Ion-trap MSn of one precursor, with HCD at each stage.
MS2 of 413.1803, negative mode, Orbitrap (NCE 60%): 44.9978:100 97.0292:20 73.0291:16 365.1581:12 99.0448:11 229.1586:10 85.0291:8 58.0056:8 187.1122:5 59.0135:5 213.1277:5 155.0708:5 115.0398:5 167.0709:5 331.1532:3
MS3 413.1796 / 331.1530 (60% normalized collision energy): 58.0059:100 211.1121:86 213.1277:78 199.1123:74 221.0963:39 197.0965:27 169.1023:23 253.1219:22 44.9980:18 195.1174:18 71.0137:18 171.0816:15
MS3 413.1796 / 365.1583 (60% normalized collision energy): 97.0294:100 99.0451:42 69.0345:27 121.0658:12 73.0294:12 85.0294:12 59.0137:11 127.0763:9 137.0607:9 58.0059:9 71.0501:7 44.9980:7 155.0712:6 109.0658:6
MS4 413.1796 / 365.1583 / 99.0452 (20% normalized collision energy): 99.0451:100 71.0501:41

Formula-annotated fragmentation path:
C20H29O9-, minus CH6O4 gives C19H23O5-
C20H29O9-, minus CH4O2 gives C19H25O7-, minus C14H18O5 gives C5H7O2-
Adduct: [M+HCOO]-
What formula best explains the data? C19H28O7
What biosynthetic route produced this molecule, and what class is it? Terpenoids > Triterpenoids > Quassinoids
Suggested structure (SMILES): C=C1CC(O)C(O)C2(C)C1C(O)C1OC(=O)C3C(C)C(O)C(O)C2C13C
So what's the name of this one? Longilactone, delta-4(18)-Isomer, 2alpha-alcoho
Organisms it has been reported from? Eurycoma longifolia
